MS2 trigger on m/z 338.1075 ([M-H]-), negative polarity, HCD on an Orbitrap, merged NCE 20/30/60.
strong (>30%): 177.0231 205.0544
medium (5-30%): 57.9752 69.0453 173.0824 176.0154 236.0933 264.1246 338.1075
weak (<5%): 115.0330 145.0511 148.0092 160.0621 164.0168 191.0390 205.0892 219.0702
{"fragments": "205.0544 C9H9N4S-; 173.0824 C9H9N4-; 57.9752 CNS-", "formula": "C17H17N5OS", "rdbe": "12", "groups": "amide; thioether; benzene ring; pyridine", "smiles": "CCn1c(SCC(=O)Nc2ccccc2)nnc1-c1cccnc1"}
